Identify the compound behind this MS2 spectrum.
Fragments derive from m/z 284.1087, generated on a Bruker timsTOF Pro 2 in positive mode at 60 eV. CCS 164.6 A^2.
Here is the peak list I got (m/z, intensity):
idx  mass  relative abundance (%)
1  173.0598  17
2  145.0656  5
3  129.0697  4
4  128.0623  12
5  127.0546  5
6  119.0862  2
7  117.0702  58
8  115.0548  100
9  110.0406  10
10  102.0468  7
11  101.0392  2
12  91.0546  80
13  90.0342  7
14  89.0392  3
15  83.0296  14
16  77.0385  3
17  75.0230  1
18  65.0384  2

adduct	[M+H]+
formula	C17H14FNO2
smiles	Cc1ccc2oc(C(=O)Nc3ccccc3F)c(C)c2c1
